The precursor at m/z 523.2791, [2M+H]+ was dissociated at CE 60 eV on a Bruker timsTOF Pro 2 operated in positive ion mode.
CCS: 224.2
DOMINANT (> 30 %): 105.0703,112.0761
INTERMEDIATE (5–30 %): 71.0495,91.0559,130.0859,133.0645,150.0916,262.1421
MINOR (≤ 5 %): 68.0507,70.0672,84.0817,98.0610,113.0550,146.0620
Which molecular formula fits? C15H19NO3. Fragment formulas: 112.0761 C6H10NO+, 105.0703 C8H9+, 71.0495 C4H7O+. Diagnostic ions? 91.0559 = benzyl/tropylium. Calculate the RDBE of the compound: 7. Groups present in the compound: carboxylic acid; amide; benzene ring. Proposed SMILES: O=C(O)CC1CC(NC(=O)CCc2ccccc2)C1.
